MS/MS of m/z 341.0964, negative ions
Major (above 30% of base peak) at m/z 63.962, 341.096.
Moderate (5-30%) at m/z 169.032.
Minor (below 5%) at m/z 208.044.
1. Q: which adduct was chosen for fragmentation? [M-H]-
2. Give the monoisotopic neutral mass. 342.1038
3. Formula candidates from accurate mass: C18H18N2O3S (-0.4 ppm), C26H14O (-2.3 ppm), C11H21ClFN4O3P (+3.8 ppm); 43 CHNOPSFCl formulas within 5 ppm
4. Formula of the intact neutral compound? C18H18N2O3S
5. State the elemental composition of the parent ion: C18H17N2O3S-
6. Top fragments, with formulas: 169.032 C8H9O2S-, 63.962 O2S-
7. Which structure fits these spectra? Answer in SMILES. Cc1cccc(CS(=O)(=O)NCc2ccc(-c3ccco3)nc2)c1
8. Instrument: Orbitrap ID-X
9. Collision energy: 20% (normalized)
